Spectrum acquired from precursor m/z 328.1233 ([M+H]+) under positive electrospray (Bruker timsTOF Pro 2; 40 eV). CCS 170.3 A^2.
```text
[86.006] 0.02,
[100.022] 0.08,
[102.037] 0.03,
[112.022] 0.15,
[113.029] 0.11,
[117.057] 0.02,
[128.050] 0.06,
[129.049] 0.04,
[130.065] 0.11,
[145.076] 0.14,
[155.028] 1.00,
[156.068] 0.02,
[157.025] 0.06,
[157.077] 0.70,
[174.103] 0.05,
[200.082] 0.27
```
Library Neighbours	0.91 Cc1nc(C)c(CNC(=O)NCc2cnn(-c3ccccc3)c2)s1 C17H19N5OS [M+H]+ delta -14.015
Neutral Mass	327.1154
Candidate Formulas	C10H16F3N5O4 (+1.8 ppm), C16H17N5OS (+2.0 ppm), C12H17N5O6 (-5.7 ppm), C17H18N3O2P (+7.2 ppm), C16H14FN5O2 (+8.8 ppm); 50 CHNOPSFCl formulas within 10 ppm
Formula	C16H17N5OS
Fragments	200.082 C11H10N3O+; 157.077 C10H9N2+; 155.028 C6H7N2OS+; 145.076 C9H9N2+; 112.022 C5H6NS+
Smiles	Cc1ncsc1CNC(=O)NCc1cnn(-c2ccccc2)c1
